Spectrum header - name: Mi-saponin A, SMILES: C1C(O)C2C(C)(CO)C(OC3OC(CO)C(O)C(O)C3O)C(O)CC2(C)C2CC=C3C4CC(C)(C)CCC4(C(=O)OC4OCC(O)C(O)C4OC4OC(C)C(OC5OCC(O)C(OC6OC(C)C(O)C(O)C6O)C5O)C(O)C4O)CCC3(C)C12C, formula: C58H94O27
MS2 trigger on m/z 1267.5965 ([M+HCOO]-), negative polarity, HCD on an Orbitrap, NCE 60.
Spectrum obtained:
strong (>30%): 71.0135 [C3H3O2-] 73.0292 [C3H5O2-] 85.0292 [C4H5O2-] 113.0241 [C5H5O3-]
medium (5-30%): 87.0086 [C3H3O3-] 101.0239 [C4H5O3-]
